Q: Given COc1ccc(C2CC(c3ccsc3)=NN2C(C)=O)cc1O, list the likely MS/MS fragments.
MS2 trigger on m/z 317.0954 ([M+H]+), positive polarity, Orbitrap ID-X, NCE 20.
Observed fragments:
# dominant
151.032 / 275.085
# intermediate
193.043 / 243.047 / 317.096
# minor
258.058
